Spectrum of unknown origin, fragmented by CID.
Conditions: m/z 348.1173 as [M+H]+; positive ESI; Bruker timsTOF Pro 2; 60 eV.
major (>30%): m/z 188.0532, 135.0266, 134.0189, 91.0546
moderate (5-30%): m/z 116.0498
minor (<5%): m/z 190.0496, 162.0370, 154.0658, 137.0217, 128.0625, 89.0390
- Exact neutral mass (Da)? 347.1092
- Give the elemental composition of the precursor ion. C20H18N3OS+
- The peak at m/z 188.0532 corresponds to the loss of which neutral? C9H8N2O
- Best-fit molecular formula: C20H17N3OS
- Annotated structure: CC(NC(=O)Cc1ccc(C#N)cc1)c1nc(-c2ccccc2)cs1
